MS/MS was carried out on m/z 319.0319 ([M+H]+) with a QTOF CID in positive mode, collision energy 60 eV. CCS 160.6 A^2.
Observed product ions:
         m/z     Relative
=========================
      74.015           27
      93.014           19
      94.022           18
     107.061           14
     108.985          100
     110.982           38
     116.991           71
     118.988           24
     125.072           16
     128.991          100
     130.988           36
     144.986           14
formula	C12H12ClFN2O3S
groups	sulfonamide, benzene ring, aryl fluoride, aryl chloride
smiles	Cc1noc(C)c1N(C)S(=O)(=O)c1c(F)cccc1Cl
name	2-chloro-N-(3,5-dimethyl-1,2-oxazol-4-yl)-6-fluoro-N-methylbenzene-1-sulfonamide
